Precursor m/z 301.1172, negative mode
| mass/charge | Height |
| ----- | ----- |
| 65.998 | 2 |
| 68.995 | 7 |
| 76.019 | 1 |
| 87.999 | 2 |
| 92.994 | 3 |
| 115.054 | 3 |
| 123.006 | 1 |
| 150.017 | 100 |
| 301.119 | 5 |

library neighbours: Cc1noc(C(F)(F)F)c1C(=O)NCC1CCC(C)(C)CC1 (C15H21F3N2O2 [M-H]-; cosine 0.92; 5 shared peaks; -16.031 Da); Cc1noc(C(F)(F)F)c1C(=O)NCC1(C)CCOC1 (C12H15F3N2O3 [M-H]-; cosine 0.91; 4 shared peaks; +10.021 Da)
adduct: [M-H]-
candidate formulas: C9H23FN4O2S2 (-0.6 ppm), C14H17F3N2O2 (+0.9 ppm), C8H19FN4O7 (+2.3 ppm), C13H22ClF3O2 (-5.2 ppm); 38 CHNOPSFCl formulas within 10 ppm
formula: C14H17F3N2O2
smiles: FC(F)(F)c1onc(C)c1C(=O)NCC1(C2CC2)CCC1
instrument: Bruker timsTOF Pro 2
collision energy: stepped 20/40/60 eV
ccs: 173.4
